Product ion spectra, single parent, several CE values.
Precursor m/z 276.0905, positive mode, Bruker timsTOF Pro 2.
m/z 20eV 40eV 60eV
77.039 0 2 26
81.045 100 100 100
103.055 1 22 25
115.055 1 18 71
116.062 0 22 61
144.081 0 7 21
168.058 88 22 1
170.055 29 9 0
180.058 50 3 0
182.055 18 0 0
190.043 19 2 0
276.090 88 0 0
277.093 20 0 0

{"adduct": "[M+H-CH3OH]+", "fragments": "190.043 C11H9ClN+, 180.058 C10H11ClN+, 168.058 C9H11ClN+, 144.081 C10H10N+, 116.062 C9H8+, 115.055 C9H7+, 103.055 C8H7+, 81.045 C4H5N2+", "formula": "C15H18ClN3O2", "smiles": "COC(c1ccc(Cl)cc1)C(C)NC(=O)Cn1cccn1"}
